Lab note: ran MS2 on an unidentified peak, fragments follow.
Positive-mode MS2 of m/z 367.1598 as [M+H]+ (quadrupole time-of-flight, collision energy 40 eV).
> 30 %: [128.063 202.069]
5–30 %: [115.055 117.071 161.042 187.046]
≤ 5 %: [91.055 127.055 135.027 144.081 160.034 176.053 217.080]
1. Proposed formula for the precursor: C20H23N4OS+
2. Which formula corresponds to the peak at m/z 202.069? C12H12NS+
3. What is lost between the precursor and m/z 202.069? C8H11N3O
4. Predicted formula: C20H22N4OS
5. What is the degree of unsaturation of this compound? 12
6. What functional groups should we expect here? amide, benzene ring, thiazole, alkyne
7. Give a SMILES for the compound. N(C(=O)CCC1(CCC#C)N=N1)C(C)c1ccc(-c2csc(C)n2)cc1
